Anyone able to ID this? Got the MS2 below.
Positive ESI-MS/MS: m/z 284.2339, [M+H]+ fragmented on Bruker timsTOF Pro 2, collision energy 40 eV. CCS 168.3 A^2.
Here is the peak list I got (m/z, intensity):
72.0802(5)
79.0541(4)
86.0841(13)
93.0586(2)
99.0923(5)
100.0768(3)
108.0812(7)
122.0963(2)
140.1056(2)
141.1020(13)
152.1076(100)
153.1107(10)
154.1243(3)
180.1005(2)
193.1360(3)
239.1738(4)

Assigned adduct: [M+H]+. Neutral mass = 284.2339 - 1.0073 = 283.2266 Da.
With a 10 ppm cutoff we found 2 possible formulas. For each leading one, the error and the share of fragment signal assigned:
C15H29N3O2 +2.3 ppm, 90%
C8H26FN9O +7.7 ppm, 71%
C15H29N3O2 accounts for the largest share of fragment intensity and is selected (+2.3 ppm, RDBE 3).
Observed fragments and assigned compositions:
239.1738 C13H23N2O2+, loss of dimethylamine or ethylamine (C2H7N)
154.1243 C9H16NO+, loss of C6H14N2O
152.1076 C9H14NO+, loss of C6H16N2O
141.1020 C7H13N2O+, loss of C8H17NO
108.0812 C7H10N+, loss of C8H20N2O2
99.0923 C5H11N2+, loss of C10H19NO2
86.0841 C4H10N2+, loss of C11H20NO2
79.0541 C6H7+, loss of C9H23N3O2
72.0802 C4H10N+, loss of C11H20N2O2
Conclusion: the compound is CCCNC(=O)CN1CC(N(C)C)C2(CCOCC2)C1, formula C15H29N3O2.
